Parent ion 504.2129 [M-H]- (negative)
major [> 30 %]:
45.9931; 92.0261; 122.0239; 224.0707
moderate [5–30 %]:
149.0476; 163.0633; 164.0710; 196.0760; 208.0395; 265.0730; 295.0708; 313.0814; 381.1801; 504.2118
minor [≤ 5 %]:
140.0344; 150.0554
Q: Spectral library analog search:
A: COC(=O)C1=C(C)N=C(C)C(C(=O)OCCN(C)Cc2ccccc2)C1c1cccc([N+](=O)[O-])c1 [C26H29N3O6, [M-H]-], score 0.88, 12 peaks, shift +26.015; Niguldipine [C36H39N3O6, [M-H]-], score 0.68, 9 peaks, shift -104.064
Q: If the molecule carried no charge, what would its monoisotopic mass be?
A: 505.2213
Q: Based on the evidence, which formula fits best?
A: C28H31N3O6
Q: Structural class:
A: Benzylpiperidines
Q: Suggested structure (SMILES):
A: COC(=O)C1=C(C)NC(C)=C(C(=O)OC2CCCN(Cc3ccccc3)C2)C1c1cccc([N+](=O)[O-])c1
Q: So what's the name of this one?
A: Benidipine
Q: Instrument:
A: Orbitrap ID-X, MSn scans merged into one pseudo-MS2
Q: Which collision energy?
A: NCE 20/30/40/60 merged
